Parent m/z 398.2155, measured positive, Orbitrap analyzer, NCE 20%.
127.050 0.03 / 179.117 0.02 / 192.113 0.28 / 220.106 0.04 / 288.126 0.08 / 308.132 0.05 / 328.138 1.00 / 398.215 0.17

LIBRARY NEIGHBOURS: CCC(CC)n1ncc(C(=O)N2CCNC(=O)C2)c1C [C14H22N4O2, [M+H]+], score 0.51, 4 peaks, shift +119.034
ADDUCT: [M+H]+
CANDIDATE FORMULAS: C19H26F3N5O (-1.8 ppm), C21H30ClF2N3 (-3.5 ppm), C19H32ClN5S (+3.8 ppm); 27 CHNOPSFCl formulas within 5 ppm
FORMULA: C19H26F3N5O
SMILES: CCC(CC)n1nc(C)cc1C(=O)N1CCCC(n2ccc(C(F)(F)F)n2)C1
NAME: 1-[3-methyl-1-(pentan-3-yl)-1H-pyrazole-5-carbonyl]-3-[3-(trifluoromethyl)-1H-pyrazol-1-yl]piperidine
